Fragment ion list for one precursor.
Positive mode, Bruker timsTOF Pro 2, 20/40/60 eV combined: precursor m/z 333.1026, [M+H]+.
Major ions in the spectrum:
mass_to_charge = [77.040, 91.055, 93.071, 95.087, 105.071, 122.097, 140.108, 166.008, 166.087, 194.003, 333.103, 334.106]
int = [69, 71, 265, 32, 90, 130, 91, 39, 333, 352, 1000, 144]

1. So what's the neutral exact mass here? 332.0943
2. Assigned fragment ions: 194.003 C7H4N3O2S+, 166.087 C9H12NO2+, 140.108 C8H14NO+, 122.097 C8H12N+, 105.071 C8H9+, 93.071 C7H9+, 91.055 C7H7+, 77.040 C6H5+
3. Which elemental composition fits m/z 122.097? C8H12N+
4. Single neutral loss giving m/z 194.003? C8H13NO
5. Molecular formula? C15H16N4O3S
6. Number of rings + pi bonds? 10
7. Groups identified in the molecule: alcohol; urea; pyrrolidine; furan
8. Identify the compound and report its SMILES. O=C(Nc1nnc(-c2ccco2)s1)N1CC2CC3CC2C1C3O
9. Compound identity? N-[5-(furan-2-yl)-1,3,4-thiadiazol-2-yl]-2-hydroxy-4-azatricyclo[4.2.1.0,3,7]nonane-4-carboxamide
